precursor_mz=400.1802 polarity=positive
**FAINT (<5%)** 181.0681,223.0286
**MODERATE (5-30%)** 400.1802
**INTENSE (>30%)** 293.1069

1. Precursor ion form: [M+H]+
2. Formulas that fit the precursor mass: C20H25N5O2S (+0.1 ppm), C12H27ClFN9OS (-0.7 ppm), C17H32ClFNO4P (-3.1 ppm), C19H29NO6S (+3.4 ppm), C14H27ClF5N3O2 (+4.3 ppm); 43 CHNOPSFCl formulas within 5 ppm
3. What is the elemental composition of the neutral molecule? C20H25N5O2S
4. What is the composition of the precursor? C20H26N5O2S+
5. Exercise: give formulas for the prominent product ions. 293.1069 C13H17N4O2S+
6. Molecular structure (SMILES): CC(C)CCn1c(SCC(=O)N(C)c2ccccc2)nc2cn(C)nc2c1=O
7. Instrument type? Orbitrap ID-X
8. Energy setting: 15% (normalized)
